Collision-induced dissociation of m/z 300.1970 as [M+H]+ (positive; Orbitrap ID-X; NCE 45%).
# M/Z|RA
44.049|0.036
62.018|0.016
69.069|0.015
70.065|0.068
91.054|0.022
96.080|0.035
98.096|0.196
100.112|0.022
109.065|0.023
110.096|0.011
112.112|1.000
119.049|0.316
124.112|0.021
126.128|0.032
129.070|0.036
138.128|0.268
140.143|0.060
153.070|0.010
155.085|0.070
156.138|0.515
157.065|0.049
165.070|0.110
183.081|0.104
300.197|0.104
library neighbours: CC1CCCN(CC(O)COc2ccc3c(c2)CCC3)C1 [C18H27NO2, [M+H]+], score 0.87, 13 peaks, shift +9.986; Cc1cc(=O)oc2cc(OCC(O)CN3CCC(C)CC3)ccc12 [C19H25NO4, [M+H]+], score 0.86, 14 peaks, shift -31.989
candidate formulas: C12H25N7S (+1.7 ppm), C10H27FN5O2P (+3.6 ppm), C19H25NO2 (+4.0 ppm); 8 CHNOPSFCl formulas within 5 ppm
formula: C19H25NO2
fragments: 183.081 C13H11O+, 165.070 C13H9+, 156.138 C9H18NO+, 155.085 C12H11+, 138.128 C9H16N+, 112.112 C7H14N+, 98.096 C6H12N+, 70.065 C4H8N+
groups: alcohol, tertiary amine, benzene ring, piperidine
smiles: CC1CCN(CC(O)COc2ccc3ccccc3c2)CC1
